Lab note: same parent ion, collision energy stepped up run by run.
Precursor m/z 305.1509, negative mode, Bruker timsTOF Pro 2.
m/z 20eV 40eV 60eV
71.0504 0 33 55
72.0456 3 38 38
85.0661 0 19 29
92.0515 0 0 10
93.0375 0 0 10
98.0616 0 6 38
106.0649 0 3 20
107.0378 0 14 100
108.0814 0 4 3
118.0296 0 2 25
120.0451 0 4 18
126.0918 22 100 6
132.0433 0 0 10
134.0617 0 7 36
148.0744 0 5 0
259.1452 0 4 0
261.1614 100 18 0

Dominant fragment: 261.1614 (C15H21N2O2-) at low energy, 107.0378 (C6H5NO-) at high energy.
Question: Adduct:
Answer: [M-H]-
Question: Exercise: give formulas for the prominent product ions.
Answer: 261.1614 C15H21N2O2-, 134.0617 C8H8NO-, 126.0918 C7H12NO-, 120.0451 C7H6NO-, 118.0296 C7H4NO-, 107.0378 C6H5NO-, 98.0616 C5H8NO-, 72.0456 C3H6NO-
Question: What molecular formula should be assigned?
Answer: C16H22N2O4
Question: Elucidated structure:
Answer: COc1ccccc1N1CCC(NC(=O)C(C)C(=O)O)CC1
